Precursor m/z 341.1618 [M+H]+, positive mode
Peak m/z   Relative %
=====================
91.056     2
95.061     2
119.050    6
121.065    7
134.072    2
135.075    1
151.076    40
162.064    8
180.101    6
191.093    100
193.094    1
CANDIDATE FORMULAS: C15H27ClF2N2S (-1.9 ppm), C18H20N4O3 (+2.9 ppm), C9H25N8O2PS (-4.0 ppm), C18H20F4N2 (-5.1 ppm); 48 CHNOPSFCl formulas within 10 ppm
FORMULA: C18H20N4O3
DIAGNOSTIC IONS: 91.056 = benzyl/tropylium
SMILES: COc1ccccc1C(CO)NCc1nc(-c2cc(C)ccn2)no1
INSTRUMENT: Bruker timsTOF Pro 2
COLLISION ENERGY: 20 eV
CCS: 181.9
